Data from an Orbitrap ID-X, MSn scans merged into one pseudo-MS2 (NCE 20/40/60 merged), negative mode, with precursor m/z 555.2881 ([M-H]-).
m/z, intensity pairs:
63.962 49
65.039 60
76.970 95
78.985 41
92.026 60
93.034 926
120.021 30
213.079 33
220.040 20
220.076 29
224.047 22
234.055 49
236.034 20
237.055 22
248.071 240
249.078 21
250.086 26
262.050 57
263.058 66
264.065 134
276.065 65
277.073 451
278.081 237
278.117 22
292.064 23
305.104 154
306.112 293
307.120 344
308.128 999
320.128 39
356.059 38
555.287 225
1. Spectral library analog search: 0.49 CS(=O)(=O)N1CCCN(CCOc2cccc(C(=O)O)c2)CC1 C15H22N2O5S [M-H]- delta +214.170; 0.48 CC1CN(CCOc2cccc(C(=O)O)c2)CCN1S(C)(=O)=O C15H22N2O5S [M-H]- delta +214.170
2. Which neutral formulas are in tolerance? C34H46ClFOS (+2.1 ppm), C31H44N2O5S (-3.1 ppm), C20H43ClFN10O3P (+4.3 ppm); 142 CHNOPSFCl formulas within 5 ppm
3. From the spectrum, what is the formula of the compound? C31H44N2O5S
4. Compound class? Organooxygen compounds / Carbonyl compounds
5. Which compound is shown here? Dronedarone
6. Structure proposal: C(=O)(c1ccc(OCCCN(CCCC)CCCC)cc1)c1c(CCCC)oc2ccc(NS(C)(=O)=O)cc12
